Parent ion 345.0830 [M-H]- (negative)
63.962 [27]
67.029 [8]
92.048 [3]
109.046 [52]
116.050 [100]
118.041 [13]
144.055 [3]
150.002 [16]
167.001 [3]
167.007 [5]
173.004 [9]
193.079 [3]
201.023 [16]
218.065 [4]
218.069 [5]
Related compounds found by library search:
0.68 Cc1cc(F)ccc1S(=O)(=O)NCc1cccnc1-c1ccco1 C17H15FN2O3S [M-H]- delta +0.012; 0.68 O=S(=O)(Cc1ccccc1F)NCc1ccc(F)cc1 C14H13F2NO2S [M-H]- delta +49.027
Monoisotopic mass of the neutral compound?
346.0900
Assigned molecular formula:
C16H15FN4O2S
List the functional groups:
sulfonamide; benzene ring; pyridine; pyrazole; aryl fluoride
Inferred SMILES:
O=S(=O)(Cc1ccccc1F)NCc1ccc(-n2cccn2)nc1
Instrument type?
Bruker timsTOF Pro 2
Which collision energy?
60 eV
CCS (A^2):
190.0
